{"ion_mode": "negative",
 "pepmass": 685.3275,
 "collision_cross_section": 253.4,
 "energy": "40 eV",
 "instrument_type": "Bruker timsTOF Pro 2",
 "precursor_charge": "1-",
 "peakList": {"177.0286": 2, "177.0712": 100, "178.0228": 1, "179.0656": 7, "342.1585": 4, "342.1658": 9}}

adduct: [2M-H]-
neutral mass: 343.1678
formula: C14H25N5O3S
rdbe: 5
groups: sulfonamide; urea; pyrrolidine; pyrazole
smiles: CCNS(=O)(=O)C1CCN(C(=O)Nc2cnn(C(C)(C)C)c2)C1
